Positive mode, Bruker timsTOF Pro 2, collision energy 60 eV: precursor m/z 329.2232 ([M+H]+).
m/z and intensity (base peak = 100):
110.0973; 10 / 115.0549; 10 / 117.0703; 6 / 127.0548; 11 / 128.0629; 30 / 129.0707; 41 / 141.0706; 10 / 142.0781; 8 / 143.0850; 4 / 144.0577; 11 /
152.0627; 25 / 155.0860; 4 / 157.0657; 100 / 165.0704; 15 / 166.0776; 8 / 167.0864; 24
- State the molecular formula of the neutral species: C20H28N2O2
- Assigned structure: CN1CCC(O)(CNC(=O)C2CC23CCCc2ccccc23)CC1
